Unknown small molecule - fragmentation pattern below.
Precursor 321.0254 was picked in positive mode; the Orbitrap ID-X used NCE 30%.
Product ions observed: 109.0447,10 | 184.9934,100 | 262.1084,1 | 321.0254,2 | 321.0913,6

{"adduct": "[M+H]+", "fragments": "184.9934 C7H6ClN2S+; 109.0447 C7H6F+", "formula": "C15H10ClFN2OS", "groups": "amide; benzene ring; thiazole; aryl fluoride; aryl chloride", "smiles": "O=C(Cc1ccc(F)cc1)Nc1nc2c(Cl)cccc2s1"}
